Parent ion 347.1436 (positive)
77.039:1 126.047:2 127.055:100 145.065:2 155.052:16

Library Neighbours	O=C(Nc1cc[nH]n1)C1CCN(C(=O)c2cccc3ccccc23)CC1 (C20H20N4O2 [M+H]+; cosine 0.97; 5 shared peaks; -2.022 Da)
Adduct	[M+H]+
Candidate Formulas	C15H23FN2O4S (+0.2 ppm), C14H25ClF2O5 (+1.3 ppm), C18H22N2O3S (+3.5 ppm); 77 CHNOPSFCl formulas within 10 ppm
Formula	C18H22N2O3S
Fragments	127.055 C10H7+
Smiles	CS(=O)(=O)NCC1CCCCN1C(=O)c1ccc2ccccc2c1
Instrument	Bruker timsTOF Pro 2
Collision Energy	60 eV
Ccs	179.2
